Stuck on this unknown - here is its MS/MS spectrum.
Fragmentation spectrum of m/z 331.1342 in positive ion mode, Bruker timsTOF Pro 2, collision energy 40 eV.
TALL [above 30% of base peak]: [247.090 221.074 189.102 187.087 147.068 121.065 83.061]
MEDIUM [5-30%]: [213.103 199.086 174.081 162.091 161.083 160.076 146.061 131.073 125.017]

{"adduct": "[M+H]+", "precursor_ion": "C15H19N6OS+", "fragments": "247.090 C13H15N2OS+, 221.074 C11H13N2OS+, 189.102 C11H13N2O+, 187.087 C11H11N2O+, 125.017 C5H5N2S+, 121.065 C8H9O+", "formula": "C15H18N6OS", "rdbe": "10", "smiles": "COc1ccc(-n2ccnc2SC(C)c2nnnn2C)c(C)c1"}
